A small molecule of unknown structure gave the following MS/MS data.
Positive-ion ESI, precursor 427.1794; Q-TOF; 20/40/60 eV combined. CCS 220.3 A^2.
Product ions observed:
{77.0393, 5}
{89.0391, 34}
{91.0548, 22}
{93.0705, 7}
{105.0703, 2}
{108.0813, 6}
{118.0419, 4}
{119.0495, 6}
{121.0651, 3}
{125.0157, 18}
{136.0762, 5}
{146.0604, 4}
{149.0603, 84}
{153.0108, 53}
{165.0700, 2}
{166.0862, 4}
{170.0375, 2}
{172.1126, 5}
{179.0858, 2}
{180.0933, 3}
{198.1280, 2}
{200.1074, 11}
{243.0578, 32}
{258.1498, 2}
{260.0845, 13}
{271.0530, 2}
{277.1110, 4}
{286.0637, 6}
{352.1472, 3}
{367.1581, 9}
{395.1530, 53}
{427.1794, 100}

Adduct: [M+H]+
Neutral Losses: CH4O (methanol) to 395.1530
Formula: C24H27ClN2O3
Smiles: COCc1ccc(C(=O)N2CCC3(CC(NC(=O)c4ccc(C)c(Cl)c4)C3)C2)cc1
